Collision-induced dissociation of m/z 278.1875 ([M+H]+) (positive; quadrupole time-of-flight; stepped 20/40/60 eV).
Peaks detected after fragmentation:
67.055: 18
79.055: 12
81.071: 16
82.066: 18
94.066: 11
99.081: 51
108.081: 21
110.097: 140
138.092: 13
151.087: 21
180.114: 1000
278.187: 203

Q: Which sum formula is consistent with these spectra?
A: C15H23N3O2
Q: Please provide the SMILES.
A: COC1(c2noc(C34CCCN(CC3)C4)n2)CCCC1
